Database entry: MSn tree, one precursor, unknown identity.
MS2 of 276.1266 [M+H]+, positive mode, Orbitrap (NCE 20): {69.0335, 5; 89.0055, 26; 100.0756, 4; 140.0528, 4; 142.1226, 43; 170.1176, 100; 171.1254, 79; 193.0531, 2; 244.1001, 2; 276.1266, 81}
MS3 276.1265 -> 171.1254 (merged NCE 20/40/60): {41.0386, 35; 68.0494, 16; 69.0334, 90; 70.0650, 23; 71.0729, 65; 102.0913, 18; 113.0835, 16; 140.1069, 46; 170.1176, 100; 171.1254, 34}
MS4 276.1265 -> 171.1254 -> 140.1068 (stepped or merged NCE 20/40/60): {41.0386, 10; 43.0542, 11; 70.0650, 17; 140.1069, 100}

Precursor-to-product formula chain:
C12H22NO4S+ -(C3H5O2S)-> C9H17NO2+ -(CH3O)-> C8H14NO+
Elemental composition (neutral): C12H21NO4S. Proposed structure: COC1CCN(C(=O)C(C)(C)S(=O)(=O)C2CC2)C1.
